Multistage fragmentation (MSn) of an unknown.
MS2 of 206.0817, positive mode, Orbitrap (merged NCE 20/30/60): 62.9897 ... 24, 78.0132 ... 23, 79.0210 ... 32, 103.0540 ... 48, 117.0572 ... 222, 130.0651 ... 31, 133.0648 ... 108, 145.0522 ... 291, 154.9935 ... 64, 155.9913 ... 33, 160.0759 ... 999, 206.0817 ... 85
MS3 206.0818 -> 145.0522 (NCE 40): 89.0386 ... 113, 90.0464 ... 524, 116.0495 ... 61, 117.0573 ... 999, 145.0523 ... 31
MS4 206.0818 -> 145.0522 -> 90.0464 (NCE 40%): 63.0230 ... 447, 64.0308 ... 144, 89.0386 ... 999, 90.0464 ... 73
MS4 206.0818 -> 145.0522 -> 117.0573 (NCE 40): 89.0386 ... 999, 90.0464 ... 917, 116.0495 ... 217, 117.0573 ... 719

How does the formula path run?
C11H12NO3+ -(C2H5O2)-> C9H7NO+ -(C2HNO)-> C7H6+
C11H12NO3+ -(C2H5O2)-> C9H7NO+ -(CO)-> C8H7N+
{"adduct": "[M+H]+", "formula": "C11H11NO3", "smiles": "COc1ccc2[nH]cc(CC(=O)O)c2c1", "name": "5-Methoxyindole-3-acetic acid"}
